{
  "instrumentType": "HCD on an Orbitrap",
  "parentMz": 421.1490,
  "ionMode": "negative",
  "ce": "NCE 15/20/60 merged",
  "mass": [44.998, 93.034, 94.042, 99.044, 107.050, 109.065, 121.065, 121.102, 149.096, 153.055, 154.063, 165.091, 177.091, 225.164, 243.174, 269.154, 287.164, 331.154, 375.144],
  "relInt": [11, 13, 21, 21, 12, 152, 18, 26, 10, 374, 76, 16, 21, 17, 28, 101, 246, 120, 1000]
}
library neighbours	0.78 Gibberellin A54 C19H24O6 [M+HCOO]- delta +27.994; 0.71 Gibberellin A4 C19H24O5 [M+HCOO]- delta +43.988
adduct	[M+HCOO]-
formula	C20H24O7
fragments	375.144 C20H23O7-; 287.164 C18H23O3-; 153.055 C8H9O3-
class	Lipids and lipid-like molecules / Prenol lipids
groups	carboxylic acid, lactone, alcohol
smiles	CC(=CC=CC1(C)OC(=O)C23CC=C(C(=O)O)CCC2(O)C1CC3)C(=O)O
name	Demethoxydeacetoxypseudolaric acid b
